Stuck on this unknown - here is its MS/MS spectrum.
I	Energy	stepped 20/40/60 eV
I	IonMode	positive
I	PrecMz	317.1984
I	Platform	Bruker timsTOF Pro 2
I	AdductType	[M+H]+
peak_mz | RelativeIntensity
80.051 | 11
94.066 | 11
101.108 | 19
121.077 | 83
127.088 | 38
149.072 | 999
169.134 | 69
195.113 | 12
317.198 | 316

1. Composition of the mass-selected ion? C17H25N4O2+
2. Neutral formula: C17H24N4O2
3. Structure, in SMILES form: Cc1ccc(NC(=O)N2CCCN(C(=O)C3CC3)CC2)c(C)n1
